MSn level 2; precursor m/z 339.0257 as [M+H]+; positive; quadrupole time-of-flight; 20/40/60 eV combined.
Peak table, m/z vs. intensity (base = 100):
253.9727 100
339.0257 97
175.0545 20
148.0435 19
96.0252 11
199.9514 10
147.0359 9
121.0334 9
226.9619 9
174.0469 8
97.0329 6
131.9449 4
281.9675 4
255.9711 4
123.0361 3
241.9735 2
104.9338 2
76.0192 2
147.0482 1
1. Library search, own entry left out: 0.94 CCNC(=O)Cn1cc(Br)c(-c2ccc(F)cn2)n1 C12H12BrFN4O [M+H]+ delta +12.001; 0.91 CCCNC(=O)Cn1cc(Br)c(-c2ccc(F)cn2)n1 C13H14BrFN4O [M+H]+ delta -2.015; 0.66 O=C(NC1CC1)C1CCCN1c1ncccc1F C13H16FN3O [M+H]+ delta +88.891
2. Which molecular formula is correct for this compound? C13H12BrFN4O
3. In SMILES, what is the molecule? O=C(Cn1cc(Br)c(-c2ccc(F)cn2)n1)NC1CC1
